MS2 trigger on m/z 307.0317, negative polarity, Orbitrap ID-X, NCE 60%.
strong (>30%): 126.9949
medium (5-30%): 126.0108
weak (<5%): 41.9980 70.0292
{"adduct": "[M-H]-", "formula": "C14H13ClN2O2S", "smiles": "CC(Oc1ccc(Cl)cc1)C(=O)NN=Cc1ccsc1"}
